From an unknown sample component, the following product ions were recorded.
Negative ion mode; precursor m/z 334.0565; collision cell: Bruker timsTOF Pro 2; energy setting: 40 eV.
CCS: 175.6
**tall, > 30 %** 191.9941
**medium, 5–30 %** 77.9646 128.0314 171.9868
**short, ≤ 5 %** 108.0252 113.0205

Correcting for [M-H]-, the parent compound comes out at 334.0565 + 1.0073 = 335.0638 Da.
Taking C13H15F2NO5S from the 87 candidates at 10 ppm (-0.4 ppm error, RDBE 6).
Major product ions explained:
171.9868 C6H3FNO2S-, loss of C7H11FO3
113.0205 C6H3F2-, loss of C7H11NO5S
77.9646 NO2S-, loss of C13H14F2O3
For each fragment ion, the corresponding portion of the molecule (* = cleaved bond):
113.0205 *c1cc(F)ccc1F
77.9646 *NS(*)(=O)=O
Identified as O=C(O)CC1(NS(=O)(=O)c2cc(F)ccc2F)CCOCC1 (molecular formula C13H15F2NO5S).
